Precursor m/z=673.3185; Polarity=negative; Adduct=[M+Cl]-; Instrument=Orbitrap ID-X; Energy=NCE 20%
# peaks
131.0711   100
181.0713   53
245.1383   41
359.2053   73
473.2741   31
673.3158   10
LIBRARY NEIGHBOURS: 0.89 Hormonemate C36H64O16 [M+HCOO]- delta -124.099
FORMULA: C30H54O14
CLASS: Depsipeptides
SMILES: O=C(OC(C(=O)OCC(O)C(O)C(O)C(O)CO)C(C)CC)C(OC(=O)C(OC(=O)C(O)C(C)CC)C(C)CC)C(C)CC
